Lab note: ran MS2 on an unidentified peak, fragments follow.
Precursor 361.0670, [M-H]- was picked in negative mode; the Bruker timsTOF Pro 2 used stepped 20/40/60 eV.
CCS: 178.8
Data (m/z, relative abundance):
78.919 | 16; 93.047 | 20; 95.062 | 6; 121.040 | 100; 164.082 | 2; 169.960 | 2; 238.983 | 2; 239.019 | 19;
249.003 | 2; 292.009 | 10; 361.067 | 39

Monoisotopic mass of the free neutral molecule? 362.0742
Formula, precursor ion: C16H18BrN4O-
Key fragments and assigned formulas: 239.019 C10H12BrN2-, 121.040 C6H5N2O-, 95.062 C5H7N2-, 93.047 C5H5N2-, 78.919 Br-
Looking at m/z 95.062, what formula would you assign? C5H7N2-
If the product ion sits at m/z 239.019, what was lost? C6H6N2O
Any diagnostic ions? 78.919 = bromide
What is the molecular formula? C16H19BrN4O
DBE: 9
Structural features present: amide; aniline nitrogen; benzene ring; piperazine; pyrazole; aryl bromide
Give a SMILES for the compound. Cc1cc(CC(=O)N2CCN(c3cccc(Br)c3)CC2)n[nH]1
